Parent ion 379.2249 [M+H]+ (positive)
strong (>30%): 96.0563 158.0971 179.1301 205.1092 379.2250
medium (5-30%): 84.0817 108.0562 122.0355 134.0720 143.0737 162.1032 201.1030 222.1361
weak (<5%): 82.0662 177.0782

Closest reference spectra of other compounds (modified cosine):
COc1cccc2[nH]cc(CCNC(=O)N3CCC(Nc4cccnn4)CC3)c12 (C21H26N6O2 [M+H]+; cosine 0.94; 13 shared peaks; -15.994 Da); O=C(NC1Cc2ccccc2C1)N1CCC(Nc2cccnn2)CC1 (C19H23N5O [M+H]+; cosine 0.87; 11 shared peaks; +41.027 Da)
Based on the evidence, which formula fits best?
C21H26N6O
Unsaturation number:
12
Please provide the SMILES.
Cc1cccc2[nH]cc(CCNC(=O)N3CCC(Nc4cccnn4)CC3)c12
MS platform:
Bruker timsTOF Pro 2
Which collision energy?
20/40/60 eV combined
CCS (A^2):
180.2
